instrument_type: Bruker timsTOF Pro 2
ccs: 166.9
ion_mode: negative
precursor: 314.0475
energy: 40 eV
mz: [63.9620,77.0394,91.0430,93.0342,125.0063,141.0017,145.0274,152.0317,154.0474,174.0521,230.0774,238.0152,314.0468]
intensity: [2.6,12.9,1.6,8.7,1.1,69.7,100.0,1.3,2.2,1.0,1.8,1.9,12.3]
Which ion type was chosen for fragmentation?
[M-H]-
So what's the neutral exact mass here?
315.0541
Looking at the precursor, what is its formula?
C14H11F3NO2S-
Main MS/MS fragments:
145.0274 C7H4F3-; 141.0017 C6H5O2S-; 77.0394 C6H5-
Peak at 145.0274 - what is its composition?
C7H4F3-
So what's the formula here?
C14H12F3NO2S
Which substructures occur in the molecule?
sulfonamide; benzene ring; trifluoromethyl
Suggested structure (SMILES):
c1cc(C(F)(F)F)ccc1CNS(=O)(=O)c1ccccc1
